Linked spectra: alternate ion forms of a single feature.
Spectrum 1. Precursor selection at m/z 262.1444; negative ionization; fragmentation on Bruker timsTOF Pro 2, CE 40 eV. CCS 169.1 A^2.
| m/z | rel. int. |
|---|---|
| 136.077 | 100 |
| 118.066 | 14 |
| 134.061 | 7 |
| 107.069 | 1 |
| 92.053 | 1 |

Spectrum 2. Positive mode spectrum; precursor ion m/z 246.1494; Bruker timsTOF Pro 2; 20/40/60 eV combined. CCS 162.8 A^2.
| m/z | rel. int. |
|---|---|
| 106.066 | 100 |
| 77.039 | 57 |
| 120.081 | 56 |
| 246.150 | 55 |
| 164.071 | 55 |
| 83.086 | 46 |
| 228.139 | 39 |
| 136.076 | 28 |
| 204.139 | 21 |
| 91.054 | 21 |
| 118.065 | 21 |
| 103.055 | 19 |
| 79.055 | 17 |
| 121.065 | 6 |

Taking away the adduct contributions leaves 263.1517 from 262.1444 as [M-H]-, 263.1527 from 246.1494 as [M+H-H2O]+.
{"formula": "C15H21NO3", "fragments": "from the [M+H-H2O]+ precursor, 164.071 C9H10NO2+; 120.081 C8H10N+; 106.066 C7H8N+; 83.086 C6H11+; 77.039 C6H5+", "smiles": "O=C(CC1(O)CCCC1)Nc1ccc(CCO)cc1"}
